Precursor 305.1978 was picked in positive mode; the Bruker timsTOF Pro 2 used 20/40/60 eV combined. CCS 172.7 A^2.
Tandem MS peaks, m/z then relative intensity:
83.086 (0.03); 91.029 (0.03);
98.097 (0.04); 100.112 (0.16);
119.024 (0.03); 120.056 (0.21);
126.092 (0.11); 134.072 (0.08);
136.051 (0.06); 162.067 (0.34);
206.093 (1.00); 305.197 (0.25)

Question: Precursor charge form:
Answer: [M+H]+
Question: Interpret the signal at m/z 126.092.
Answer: C7H12NO+
Question: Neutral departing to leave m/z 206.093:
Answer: C6H13N
Question: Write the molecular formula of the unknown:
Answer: C16H24N4O2
Question: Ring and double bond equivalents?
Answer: 7
Question: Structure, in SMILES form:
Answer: C1CCCCN(C(=O)Nc2cccnc2N2CCOCC2)C1
